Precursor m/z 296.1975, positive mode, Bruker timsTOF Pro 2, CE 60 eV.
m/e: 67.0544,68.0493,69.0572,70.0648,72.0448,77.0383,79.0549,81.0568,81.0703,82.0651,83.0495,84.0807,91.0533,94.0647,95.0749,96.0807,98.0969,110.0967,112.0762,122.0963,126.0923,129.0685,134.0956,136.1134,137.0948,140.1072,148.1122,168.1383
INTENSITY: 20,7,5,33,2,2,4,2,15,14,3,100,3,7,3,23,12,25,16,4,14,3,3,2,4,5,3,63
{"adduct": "[M+H]+", "formula": "C15H25N3O3", "name": "4-{2-[(4aR,7aR)-2,2-dimethyl-octahydrocyclopenta[b][1,4]oxazin-4-yl]acetyl}piperazin-2-one", "smiles": "C1CNC(=O)CN1C(=O)CN1CC(C)(C)OC2CCCC21"}
